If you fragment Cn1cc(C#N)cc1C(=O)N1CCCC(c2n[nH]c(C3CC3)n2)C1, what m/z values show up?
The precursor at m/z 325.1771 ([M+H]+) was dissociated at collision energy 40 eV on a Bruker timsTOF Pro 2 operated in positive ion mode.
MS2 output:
strong (>30%): 133.0403 [C7H5N2O+] 176.1189 [C10H14N3+] 219.1250 [C11H15N4O+]
medium (5-30%): 105.0454 [C6H5N2+] 148.0879 [C8H10N3+] 162.1036 [C9H12N3+] 174.1036 [C10H12N3+] 202.0984 [C11H12N3O+]
weak (<5%): 78.0348 [C5H4N+] 109.0768 [C6H9N2+] 122.0721 [C6H8N3+] 136.0877 [C7H10N3+] 160.0879 [C9H10N3+] 161.0956
CCS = 181.8
